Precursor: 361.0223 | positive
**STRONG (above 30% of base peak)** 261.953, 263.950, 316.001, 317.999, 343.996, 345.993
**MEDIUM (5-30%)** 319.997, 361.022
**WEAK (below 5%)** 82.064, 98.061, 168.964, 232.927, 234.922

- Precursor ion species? [M+H]+
- Monoisotopic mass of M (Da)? 360.0143
- Molecular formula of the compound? C13H17BrN2O3S
- Give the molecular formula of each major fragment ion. 343.996 C13H15BrNO3S+, 316.001 C12H15BrNO2S+, 261.953 C8H9BrNO2S+, 232.927 C7H6BrO2S+
- Elucidated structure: Cc1ccc(Br)cc1S(=O)(=O)N1CCC(C(N)=O)CC1
- Which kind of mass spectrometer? Bruker timsTOF Pro 2
- CE: 20 eV
- CCS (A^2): 168.6
